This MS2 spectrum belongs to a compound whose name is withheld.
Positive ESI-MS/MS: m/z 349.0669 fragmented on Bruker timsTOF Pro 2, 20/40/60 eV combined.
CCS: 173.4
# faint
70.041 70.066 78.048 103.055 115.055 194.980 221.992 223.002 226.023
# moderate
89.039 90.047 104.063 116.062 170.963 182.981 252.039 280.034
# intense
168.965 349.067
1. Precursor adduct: [M+H]+
2. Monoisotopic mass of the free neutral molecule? 348.0586
3. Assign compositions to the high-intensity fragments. 280.034 C13H15BrNO+, 252.039 C12H15BrN+, 168.965 C7H6Br+, 90.047 C7H6+, 89.039 C7H5+
4. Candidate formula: C15H17BrN4O
5. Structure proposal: CC(C(=O)N(Cc1cccc(Br)c1)C1CC1)n1cncn1
6. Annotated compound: N-[(3-bromophenyl)methyl]-N-cyclopropyl-2-(1H-1,2,4-triazol-1-yl)propanamide
